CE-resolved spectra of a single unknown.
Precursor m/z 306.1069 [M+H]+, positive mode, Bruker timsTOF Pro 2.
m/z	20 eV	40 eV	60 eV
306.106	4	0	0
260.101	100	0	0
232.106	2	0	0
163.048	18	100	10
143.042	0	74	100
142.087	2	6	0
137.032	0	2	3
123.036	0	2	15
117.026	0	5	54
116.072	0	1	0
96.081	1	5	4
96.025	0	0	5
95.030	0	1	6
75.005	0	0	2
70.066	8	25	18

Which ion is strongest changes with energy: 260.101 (C11H13F3N3O+) at the low end, 143.042 (C6H5F2N2+) at the high end.
Assign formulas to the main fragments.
260.101 C11H13F3N3O+, 163.048 C6H6F3N2+, 143.042 C6H5F2N2+, 70.066 C4H8N+
Which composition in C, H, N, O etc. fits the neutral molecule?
C12H14F3N3O3
Enter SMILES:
CC(C(=O)N1CCCC1C(=O)O)n1ccc(C(F)(F)F)n1
